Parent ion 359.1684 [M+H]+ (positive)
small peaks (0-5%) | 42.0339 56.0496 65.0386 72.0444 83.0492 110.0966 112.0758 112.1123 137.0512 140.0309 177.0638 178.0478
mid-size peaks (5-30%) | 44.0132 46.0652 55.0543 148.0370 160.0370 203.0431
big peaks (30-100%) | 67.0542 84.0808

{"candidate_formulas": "C16H21F3N4O2 (-1.5 ppm), C19H20F2N4O (+1.7 ppm), C16H27ClN4OS (+4.8 ppm); 36 CHNOPSFCl formulas within 5 ppm", "formula": "C16H21F3N4O2", "fragments": "203.0431 C8H6F3N2O+; 160.0370 C7H5F3N+; 148.0370 C6H5F3N+; 84.0808 C5H10N+; 67.0542 C5H7+; 55.0543 C4H7+; 46.0652 C2H8N+; 44.0132 CH2NO+", "smiles": "CCNC(=O)C1(CNC(=O)NCc2cnccc2C(F)(F)F)CCC1", "instrument": "Orbitrap ID-X", "collision_energy": "NCE 60"}
